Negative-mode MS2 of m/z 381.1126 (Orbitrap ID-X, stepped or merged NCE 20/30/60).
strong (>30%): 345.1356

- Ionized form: [M+Cl]-
- Molecule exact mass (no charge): 346.1430
- Elemental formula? C20H18N4O2
- Ion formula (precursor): C20H18ClN4O2-
- Assign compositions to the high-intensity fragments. 345.1356 C20H17N4O2-
- Give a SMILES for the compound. CNC(=O)c1cc2cc(NC(=O)Cc3c[nH]c4ccccc34)ccc2[nH]1
